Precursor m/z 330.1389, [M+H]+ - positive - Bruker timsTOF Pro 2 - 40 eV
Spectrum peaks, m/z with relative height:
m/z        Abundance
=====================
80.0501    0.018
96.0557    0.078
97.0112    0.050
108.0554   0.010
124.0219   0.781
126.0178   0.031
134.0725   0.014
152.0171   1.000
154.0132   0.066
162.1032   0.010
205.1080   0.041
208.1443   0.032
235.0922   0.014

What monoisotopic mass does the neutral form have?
329.1310
What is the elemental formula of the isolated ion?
C16H20N5OS+
List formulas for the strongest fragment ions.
205.1080 C10H13N4O+; 152.0171 C7H6NOS+; 124.0219 C6H6NS+; 96.0557 C4H6N3+
Calculated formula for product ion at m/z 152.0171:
C7H6NOS+
Which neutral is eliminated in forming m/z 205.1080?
C6H7NS
What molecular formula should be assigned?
C16H19N5OS
Rings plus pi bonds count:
10
Does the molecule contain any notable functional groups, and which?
amide, aniline nitrogen, piperidine, thiazole
Top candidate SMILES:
O=C(c1cnc(C2CC2)s1)N1CCC(Nc2cccnn2)CC1
